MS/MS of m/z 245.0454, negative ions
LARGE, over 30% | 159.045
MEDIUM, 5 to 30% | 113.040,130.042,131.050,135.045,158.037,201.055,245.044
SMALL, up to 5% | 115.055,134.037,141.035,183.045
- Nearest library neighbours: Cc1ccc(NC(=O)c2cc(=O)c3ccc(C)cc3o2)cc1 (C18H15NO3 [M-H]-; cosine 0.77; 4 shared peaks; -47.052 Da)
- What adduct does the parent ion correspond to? [M-H]-
- Molecule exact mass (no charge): 246.0528
- What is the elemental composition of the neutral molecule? C13H10O5
- Exercise: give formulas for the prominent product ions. 201.055 C12H9O3-, 183.045 C12H7O2-, 135.045 C8H7O2-
- Natural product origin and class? Shikimates and Phenylpropanoids > Styrylpyrones
- SMILES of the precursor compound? O=c1cc(O)cc(C=Cc2ccc(O)c(O)c2)o1
- State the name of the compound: hispidin
- Occurs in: Inonotus hispidus, Phellinus linteus, Phaeolus schweinitzii, Inonotus baumii and others
- Instrument: Orbitrap ID-X, MSn scans merged into one pseudo-MS2
- Energy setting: merged NCE 20/30/40/60
